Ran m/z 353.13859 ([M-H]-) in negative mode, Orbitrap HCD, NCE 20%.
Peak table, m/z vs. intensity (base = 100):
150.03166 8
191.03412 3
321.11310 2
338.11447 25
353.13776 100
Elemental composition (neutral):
C21H22O5
Natural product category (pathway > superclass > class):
Shikimates and Phenylpropanoids; Flavonoids; Chalcones
2D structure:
COc1c(C=CC(=O)c2ccc(O)c(CC=C(C)C)c2)ccc(O)c1O
Identify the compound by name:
Licochalcone D
State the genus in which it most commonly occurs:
Glycyrrhiza
